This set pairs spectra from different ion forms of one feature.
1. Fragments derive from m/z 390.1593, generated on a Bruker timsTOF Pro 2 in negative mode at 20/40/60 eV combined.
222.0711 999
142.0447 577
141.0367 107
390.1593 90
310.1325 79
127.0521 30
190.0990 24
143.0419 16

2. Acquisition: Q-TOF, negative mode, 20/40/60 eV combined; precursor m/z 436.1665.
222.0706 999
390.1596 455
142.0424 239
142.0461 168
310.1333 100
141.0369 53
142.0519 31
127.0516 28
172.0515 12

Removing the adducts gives 391.1666 from 390.1593 as [M-H]-; 391.1683 from 436.1665 as [M+HCOO]-.
Formula	C18H25N5O3S
Fragments	from the [M+HCOO]- precursor, 390.1596 C18H24N5O3S-, 310.1333 C13H20N5O2S-, 222.0706 C10H12N3OS-, 141.0369 C7H9OS-
Smiles	CC(C)c1nnc(SCCCN2C(=O)NC(C)(C)C2=O)n1Cc1ccco1
